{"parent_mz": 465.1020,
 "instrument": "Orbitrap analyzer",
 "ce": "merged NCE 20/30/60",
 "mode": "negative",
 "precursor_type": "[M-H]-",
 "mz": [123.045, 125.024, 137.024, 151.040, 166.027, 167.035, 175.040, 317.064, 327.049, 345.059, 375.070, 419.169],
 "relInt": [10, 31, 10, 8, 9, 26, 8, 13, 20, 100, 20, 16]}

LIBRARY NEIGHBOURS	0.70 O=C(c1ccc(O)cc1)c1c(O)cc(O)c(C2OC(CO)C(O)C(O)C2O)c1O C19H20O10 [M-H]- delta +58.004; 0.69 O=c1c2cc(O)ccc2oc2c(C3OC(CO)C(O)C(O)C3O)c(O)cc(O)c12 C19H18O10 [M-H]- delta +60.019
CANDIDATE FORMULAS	C16H19ClF4N8S (+3.2 ppm), C21H22O12 (-4.0 ppm), C16H26Cl2F6O4 (-4.2 ppm); 195 CHNOPSFCl formulas within 5 ppm
FORMULA	C21H22O12
PRECURSOR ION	C21H21O12-
FRAGMENTS	345.059 C17H13O8-, 167.035 C8H7O4-, 125.024 C6H5O3-
CLASS	Flavonoid glycosides
SMILES	O=C1c2c(cc(O)c(C3OC(CO)C(O)C(O)C3O)c2O)OC(c2ccc(O)c(O)c2)C1O
NAME	Ulmoside A
